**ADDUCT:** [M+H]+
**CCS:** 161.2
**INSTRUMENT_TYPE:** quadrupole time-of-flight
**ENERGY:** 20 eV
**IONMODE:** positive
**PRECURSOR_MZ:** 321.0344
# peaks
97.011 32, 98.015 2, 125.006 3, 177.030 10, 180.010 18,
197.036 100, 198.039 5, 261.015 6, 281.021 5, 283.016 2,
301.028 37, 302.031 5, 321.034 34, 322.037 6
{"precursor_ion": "C12H12F3N2OS2+", "fragments": "301.028 C12H11F2N2OS2+; 197.036 C6H8F3N2S+; 97.011 C5H5S+", "neutral_losses": "FH (hydrogen fluoride) to 301.028", "formula": "C12H11F3N2OS2", "smiles": "C(F)(F)(F)C(NC(=O)Cc1cccs1)c1nc(C)cs1"}
